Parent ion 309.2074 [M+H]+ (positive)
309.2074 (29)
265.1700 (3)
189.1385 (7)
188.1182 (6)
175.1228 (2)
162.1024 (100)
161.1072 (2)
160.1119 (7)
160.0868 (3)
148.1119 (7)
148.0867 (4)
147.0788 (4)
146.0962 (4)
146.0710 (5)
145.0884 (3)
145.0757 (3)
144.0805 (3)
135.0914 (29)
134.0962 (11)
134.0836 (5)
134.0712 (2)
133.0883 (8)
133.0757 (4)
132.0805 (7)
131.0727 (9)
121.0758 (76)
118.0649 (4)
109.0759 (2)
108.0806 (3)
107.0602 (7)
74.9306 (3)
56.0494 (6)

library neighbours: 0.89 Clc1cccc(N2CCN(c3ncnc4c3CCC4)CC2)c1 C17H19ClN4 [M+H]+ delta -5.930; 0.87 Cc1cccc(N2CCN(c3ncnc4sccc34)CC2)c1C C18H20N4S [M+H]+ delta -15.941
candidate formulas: C19H24N4 (+0.1 ppm), C15H29FO5 (+0.7 ppm), C16H33FS2 (-2.1 ppm), C18H28O4 (+4.4 ppm); 7 CHNOPSFCl formulas within 5 ppm
formula: C19H24N4
smiles: n1cnc(N2CCN(c3cccc(C)c3C)CC2)c2c1CCC2
instrument: Orbitrap ID-X
collision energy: NCE 60
